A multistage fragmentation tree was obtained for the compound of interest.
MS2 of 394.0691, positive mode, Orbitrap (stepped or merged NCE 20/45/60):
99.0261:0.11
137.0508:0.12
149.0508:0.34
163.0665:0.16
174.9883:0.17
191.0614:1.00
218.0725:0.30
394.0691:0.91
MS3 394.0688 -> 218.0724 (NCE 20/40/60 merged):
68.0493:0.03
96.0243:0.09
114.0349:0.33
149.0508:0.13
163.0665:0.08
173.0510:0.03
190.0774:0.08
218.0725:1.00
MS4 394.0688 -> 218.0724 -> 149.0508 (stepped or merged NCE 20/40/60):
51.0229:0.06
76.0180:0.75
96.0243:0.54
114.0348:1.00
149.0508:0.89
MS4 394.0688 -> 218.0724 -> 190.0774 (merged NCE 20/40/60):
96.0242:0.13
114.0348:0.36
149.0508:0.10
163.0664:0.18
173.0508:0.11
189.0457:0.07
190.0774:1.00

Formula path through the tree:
C17H17FN3O3S2+ -(C6H8O2S2)-> C11H9FN3O+ -(C3H3NO)-> C8H6FN2+
C17H17FN3O3S2+ -(C6H8O2S2)-> C11H9FN3O+ -(CO)-> C10H9FN3+
adduct	[M+H]+
formula	C17H16FN3O3S2
smiles	O=S(=O)(c1ccc(CC)s1)N1CCc2nc3ccc(F)cn3c(=O)c2C1
